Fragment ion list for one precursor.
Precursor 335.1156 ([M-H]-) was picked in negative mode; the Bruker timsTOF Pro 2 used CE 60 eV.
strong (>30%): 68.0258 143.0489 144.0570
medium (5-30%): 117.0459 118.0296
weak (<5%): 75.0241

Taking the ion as [M-H]-, the neutral mass is 335.1156 + 1.0073 = 336.1229 Da.
Taking C18H16N4O3 from the 68 candidates at 10 ppm (+1.9 ppm error, RDBE 13).
Interpreting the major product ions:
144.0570 C8H6N3-, loss of C10H9NO3
118.0296 C7H4NO-, loss of C11H11N3O2
68.0258 C2H2N3-, loss of C16H13NO3
Each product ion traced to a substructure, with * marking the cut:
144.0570 *c1ccc(-n2cncn2)cc1
68.0258 *n1cncn1
Correct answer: CCOC(=O)c1ccc(NC(=O)c2ccc(-n3cncn3)cc2)cc1 with formula C18H16N4O3
